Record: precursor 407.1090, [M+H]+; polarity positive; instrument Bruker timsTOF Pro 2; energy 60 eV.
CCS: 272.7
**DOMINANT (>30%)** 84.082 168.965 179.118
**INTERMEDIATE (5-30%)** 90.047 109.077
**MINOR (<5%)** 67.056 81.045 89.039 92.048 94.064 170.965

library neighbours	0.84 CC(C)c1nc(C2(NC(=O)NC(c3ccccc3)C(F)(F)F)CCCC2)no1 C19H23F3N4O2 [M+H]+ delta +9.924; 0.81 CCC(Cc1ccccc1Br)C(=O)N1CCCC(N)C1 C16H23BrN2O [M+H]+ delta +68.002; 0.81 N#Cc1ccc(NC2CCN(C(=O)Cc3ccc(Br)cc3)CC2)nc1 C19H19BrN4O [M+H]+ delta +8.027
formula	C18H23BrN4O2
smiles	CC(C)c1nc(C2(NC(=O)NCc3ccc(Br)cc3)CCCC2)no1
name	1-[(4-bromophenyl)methyl]-3-{1-[5-(propan-2-yl)-1,2,4-oxadiazol-3-yl]cyclopentyl}urea
